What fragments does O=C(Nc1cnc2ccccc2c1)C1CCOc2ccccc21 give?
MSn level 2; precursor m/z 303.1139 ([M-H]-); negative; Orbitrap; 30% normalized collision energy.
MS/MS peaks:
big peaks, above 30% of base peak	143.061
mid-size peaks, 5-30%	303.114, 159.045, 133.065
